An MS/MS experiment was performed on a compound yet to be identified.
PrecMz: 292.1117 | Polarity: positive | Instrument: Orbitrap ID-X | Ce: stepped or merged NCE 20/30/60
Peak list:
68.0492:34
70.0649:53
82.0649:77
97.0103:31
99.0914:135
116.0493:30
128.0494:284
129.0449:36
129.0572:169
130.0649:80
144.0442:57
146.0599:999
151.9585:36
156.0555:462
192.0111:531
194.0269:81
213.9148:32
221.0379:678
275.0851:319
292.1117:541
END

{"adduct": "[M+H]+", "neutral_losses": "H3N (ammonia) to 275.0851", "formula": "C14H17N3O2S", "groups": "primary amine; sulfonamide; benzene ring; pyridine; piperidine", "smiles": "NC1CCN(S(=O)(=O)c2cccc3cnccc23)CC1"}
